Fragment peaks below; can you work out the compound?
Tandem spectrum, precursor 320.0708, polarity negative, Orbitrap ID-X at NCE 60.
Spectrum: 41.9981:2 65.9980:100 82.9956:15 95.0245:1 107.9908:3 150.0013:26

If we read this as [M-H]-, the neutral should be 320.0708 + 1.0073 = 321.0781 Da.
Exam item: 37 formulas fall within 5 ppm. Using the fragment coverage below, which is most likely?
C12H17F2N3OS2 -0.1 ppm, 100%
C14H15N3O4S -0.8 ppm, 100%
C9H16ClN7O2S +1.9 ppm, 100%
C11H13F2N3O6 +2.6 ppm, 100%
Coverage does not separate C14H15N3O4S from C11H13F2N3O6; the formula is C14H15N3O4S (-0.8 ppm, RDBE 9).
Proposed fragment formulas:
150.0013 C7H4NOS-, loss of C7H10N2O3
82.9956 C4H3S-, loss of C10H11N3O4
65.9980 C3NO-, loss of C11H14N2O3S
The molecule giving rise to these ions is C1CN(C(=O)c2cc(-c3cccs3)on2)CCC1(O)C(N)=O (C14H15N3O4S).
